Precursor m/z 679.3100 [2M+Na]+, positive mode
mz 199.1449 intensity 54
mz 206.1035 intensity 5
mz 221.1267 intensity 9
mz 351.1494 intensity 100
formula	C16H22F2N2O3
precursor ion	C32H44F4N4NaO6+
fragments	221.1267 C10H18N2NaO2+, 199.1449 C10H19N2O2+
rdbe	6
smiles	C(Oc1ccc(F)cc1F)C(=O)N(C)CC1CC(OC)CN1C
instrument	Bruker timsTOF Pro 2
collision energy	stepped 20/40/60 eV
ccs	242.0
